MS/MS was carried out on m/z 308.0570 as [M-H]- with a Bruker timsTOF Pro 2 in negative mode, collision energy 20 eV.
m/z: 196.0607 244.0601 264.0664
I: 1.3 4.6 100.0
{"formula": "C12H14F3NO3S", "fragments": "264.0664 C11H13F3NOS-", "groups": "carboxylic acid, amide, thiophene, trifluoromethyl", "smiles": "C(F)(F)(F)C(NC(=O)c1ccc(C(=O)O)s1)C(C)CC", "name": "5-[(1,1,1-trifluoro-3-methylpentan-2-yl)carbamoyl]thiophene-2-carboxylic acid"}
